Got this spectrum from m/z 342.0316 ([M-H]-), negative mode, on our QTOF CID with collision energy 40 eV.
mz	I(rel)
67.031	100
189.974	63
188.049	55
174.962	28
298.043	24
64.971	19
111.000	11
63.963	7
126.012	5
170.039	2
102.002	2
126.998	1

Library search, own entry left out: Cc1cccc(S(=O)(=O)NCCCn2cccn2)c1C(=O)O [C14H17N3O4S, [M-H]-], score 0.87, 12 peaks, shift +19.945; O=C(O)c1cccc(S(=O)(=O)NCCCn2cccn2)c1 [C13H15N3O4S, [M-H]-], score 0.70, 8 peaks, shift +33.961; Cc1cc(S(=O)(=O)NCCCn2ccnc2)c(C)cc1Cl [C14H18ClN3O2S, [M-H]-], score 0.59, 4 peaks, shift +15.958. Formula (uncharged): C13H14ClN3O4S. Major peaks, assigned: 298.043 C12H13ClN3O2S-, 189.974 C6H5ClNO2S-, 188.049 C6H10N3O2S-, 174.962 C6H4ClO2S-, 111.000 C6H4Cl-, 67.031 C3H3N2-, 64.971 HO2S-, 63.963 O2S-. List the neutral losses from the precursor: CO2 (carbon dioxide) to 298.043. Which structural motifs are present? carboxylic acid; sulfonamide; benzene ring; pyrazole; aryl chloride. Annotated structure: c1c(Cl)cc(S(=O)(=O)NCCCn2cccn2)cc1C(=O)O.
